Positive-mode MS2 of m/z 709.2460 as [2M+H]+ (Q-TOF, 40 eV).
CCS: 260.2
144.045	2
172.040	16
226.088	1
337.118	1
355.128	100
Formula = C17H17F3N2O3
Precursor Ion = C34H35F6N4O6+
Smiles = CC1(C)CN(C(=O)c2cc3ccccc3c(=O)[nH]2)CC(C(F)(F)F)O1
